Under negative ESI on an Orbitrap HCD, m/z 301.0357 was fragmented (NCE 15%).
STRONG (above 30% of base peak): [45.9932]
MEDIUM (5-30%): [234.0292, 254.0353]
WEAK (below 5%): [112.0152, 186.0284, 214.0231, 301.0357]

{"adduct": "[M-H]-", "candidate_formulas": "C13H10ClF3N2O (-1.3 ppm), C8H7F5N4O3 (-2.8 ppm), C15H14Cl2F2 (-3.6 ppm); 33 CHNOPSFCl formulas within 5 ppm", "formula": "C8H7F5N4O3", "fragments": "254.0353 C8H5F5N3O-; 234.0292 C8H4F4N3O-; 112.0152 C3H2N3O2-; 45.9932 NO2-", "smiles": "O=C(Cn1ccnc1[N+](=O)[O-])NCC(F)(F)C(F)(F)F", "name": "EF-5"}
